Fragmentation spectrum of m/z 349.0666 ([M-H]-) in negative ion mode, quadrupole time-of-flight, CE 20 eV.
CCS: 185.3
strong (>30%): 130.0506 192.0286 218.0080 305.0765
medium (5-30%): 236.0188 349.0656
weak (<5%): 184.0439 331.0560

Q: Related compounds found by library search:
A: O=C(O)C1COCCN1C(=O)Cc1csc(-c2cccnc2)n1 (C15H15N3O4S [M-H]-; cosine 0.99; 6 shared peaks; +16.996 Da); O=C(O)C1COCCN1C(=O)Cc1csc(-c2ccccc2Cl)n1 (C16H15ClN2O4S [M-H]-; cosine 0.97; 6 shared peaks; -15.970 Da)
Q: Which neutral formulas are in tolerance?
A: C16H15FN2O4S (+0.6 ppm), C9H21ClFN4O3PS (-1.7 ppm), C16H13ClF2N4O (-2.1 ppm); 126 CHNOPSFCl formulas within 10 ppm
Q: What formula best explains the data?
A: C16H15FN2O4S
Q: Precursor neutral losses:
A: CO2 (carbon dioxide) to 305.0765
Q: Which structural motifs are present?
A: carboxylic acid, amide, benzene ring, morpholine, thiazole, aryl fluoride
Q: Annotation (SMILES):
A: c1(F)cccc(-c2nc(CC(=O)N3CCOCC3C(=O)O)cs2)c1
